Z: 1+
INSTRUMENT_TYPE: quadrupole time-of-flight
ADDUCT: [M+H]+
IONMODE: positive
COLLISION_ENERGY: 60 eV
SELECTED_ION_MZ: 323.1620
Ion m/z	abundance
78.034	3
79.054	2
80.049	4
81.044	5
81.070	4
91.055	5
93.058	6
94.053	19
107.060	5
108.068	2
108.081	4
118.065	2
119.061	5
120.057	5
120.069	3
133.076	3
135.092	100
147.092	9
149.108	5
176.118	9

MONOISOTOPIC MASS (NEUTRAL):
322.1542
Q: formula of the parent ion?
C17H19N6O+
Which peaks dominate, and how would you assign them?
176.118 C10H14N3+, 149.108 C9H13N2+, 147.092 C9H11N2+, 135.092 C8H11N2+, 119.061 C7H7N2+, 107.060 C6H7N2+, 94.053 C5H6N2+, 93.058 C6H7N+
Annotation, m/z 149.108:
C9H13N2+
Interpret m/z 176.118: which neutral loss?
C7H5N3O
Anyone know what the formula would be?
C17H18N6O
Q: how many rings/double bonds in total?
12
Detected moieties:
tertiary amine, pyridine, imidazole
Give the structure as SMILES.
c1ccc(-c2noc(CN3CCc4c(ncn4C4CC4)C3)n2)nc1
